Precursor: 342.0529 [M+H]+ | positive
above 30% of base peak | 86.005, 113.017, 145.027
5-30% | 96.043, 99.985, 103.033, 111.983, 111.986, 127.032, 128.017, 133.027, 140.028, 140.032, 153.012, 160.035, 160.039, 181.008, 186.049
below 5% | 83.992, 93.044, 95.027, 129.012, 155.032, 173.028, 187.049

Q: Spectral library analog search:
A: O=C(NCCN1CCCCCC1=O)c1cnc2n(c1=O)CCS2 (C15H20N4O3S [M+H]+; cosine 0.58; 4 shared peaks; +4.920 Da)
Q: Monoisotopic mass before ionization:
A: 341.0446
Q: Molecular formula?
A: C14H10F3N3O2S
Q: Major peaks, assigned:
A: 153.012 C6H5N2OS+; 145.027 C7H4F3+; 127.032 C5H7N2S+; 113.017 C4H5N2S+; 93.044 C5H5N2+
Q: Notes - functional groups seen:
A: amide; thioether; benzene ring; pyrimidine; trifluoromethyl
Q: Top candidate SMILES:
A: O=C(Nc1cccc(C(F)(F)F)c1)c1cnc2n(c1=O)CCS2
Q: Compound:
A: 5-oxo-N-[3-(trifluoromethyl)phenyl]-2H,3H,5H-[1,3]thiazolo[3,2-a]pyrimidine-6-carboxamide
Q: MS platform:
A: Bruker timsTOF Pro 2
Q: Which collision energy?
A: 60 eV
Q: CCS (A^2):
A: 182.2
